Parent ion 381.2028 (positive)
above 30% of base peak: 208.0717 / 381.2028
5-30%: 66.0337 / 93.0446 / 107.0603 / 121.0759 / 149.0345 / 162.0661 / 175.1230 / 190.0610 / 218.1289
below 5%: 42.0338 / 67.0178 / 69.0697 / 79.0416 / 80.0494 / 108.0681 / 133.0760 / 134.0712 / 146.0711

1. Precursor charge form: [M+H]+
2. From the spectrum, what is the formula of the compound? C20H24N6O2
3. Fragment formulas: 218.1289 C12H16N3O+, 190.0610 C9H8N3O2+, 175.1230 C11H15N2+, 162.0661 C8H8N3O+, 121.0759 C7H9N2+, 107.0603 C6H7N2+, 93.0446 C5H5N2+, 66.0337 C4H4N+
4. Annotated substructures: amide, pyridine, piperidine, pyrazole
5. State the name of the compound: 1,7-dimethyl-4-oxo-N-{[1-(pyridin-4-yl)piperidin-4-yl]methyl}-1H,4H,7H-pyrazolo[3,4-b]pyridine-5-carboxamide
6. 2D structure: Cn1cc(C(=O)NCC2CCN(c3ccncc3)CC2)c(=O)c2cnn(C)c21
7. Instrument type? Orbitrap ID-X, MSn scans merged into one pseudo-MS2
8. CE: NCE 20/40/60 merged
